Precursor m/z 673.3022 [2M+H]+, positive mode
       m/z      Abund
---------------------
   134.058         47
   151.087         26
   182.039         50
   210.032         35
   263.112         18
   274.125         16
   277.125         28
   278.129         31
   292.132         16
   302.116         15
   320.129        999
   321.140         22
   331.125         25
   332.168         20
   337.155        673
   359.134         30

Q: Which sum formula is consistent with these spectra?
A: C20H20N2O3
Q: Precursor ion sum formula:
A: C40H41N4O6+
Q: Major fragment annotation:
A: 337.155 C20H21N2O3+, 320.129 C20H18NO3+, 134.058 C8H8NO+
Q: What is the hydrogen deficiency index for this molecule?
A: 12
Q: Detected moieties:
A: amide; benzene ring; furan
Q: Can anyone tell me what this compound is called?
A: 3-{[2-(6,7-dimethyl-1-benzofuran-3-yl)acetamido]methyl}benzamide
Q: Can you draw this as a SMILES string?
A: Cc1ccc2c(CC(=O)NCc3cccc(C(N)=O)c3)coc2c1C
Q: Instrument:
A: Bruker timsTOF Pro 2
Q: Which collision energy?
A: stepped 20/40/60 eV
Q: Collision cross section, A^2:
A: 246.1
